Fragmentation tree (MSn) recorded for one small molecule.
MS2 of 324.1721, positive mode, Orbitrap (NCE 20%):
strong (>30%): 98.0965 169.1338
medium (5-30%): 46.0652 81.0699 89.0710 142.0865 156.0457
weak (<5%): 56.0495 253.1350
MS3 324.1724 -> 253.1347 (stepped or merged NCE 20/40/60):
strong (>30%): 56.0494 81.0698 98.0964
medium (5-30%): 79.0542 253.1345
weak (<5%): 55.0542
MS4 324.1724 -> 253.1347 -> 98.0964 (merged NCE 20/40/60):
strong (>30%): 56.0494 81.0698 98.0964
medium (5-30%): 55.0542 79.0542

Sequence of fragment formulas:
C16H23FN3O3+ -(C3H5NO)-> C13H18FN2O2+ -(C7H6FNO2)-> C6H12N+
Adduct	[M+H]+
Formula	C16H22FN3O3
Smiles	CCNC(=O)NC1CCCC(OC(=O)Nc2ccc(F)cc2)C1
